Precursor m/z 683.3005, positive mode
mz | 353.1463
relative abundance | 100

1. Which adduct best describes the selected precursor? [2M+Na]+
2. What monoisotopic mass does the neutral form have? 330.1555
3. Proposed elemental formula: C16H21F3N2O2
4. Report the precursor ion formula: C32H42F6N4NaO4+
5. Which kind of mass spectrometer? Bruker timsTOF Pro 2
6. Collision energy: 60 eV
7. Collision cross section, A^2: 264.9
